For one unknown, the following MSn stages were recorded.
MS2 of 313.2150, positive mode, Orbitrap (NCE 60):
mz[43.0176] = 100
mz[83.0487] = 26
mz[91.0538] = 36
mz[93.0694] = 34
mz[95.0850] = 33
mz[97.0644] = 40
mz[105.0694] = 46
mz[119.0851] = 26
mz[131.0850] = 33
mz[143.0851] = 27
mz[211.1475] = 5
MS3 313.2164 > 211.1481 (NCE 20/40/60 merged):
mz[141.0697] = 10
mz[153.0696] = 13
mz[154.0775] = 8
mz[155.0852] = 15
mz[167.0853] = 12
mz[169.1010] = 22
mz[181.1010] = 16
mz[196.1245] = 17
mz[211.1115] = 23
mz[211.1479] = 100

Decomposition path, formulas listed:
C21H29O2+ -(C5H10O2)-> C16H19+
Q: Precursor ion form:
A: [M+H]+
Q: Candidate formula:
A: C21H28O2
Q: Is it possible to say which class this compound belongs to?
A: Steroids and steroid derivatives / Pregnane steroids
Q: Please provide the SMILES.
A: CC(=O)C1CCC2C3C=CC4=CC(=O)CCC4(C)C3CCC12C
Q: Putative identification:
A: Pregna-4,6-diene-3,20-dione
